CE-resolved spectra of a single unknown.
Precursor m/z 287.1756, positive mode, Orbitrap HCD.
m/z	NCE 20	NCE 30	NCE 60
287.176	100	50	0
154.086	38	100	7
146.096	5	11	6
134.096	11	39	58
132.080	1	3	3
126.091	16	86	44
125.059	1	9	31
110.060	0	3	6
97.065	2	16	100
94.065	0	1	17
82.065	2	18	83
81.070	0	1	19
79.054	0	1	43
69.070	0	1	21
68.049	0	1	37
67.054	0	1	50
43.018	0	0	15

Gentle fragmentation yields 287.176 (C17H23N2O2+) as the main ion, while stronger fragmentation makes 97.065 (C6H9O+) the main ion.
Question: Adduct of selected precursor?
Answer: [M+H]+
Question: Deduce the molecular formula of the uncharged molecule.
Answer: C17H22N2O2
Question: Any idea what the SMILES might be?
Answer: O=C(N1CCc2ccccc2C1)C12CNCC1CCOC2
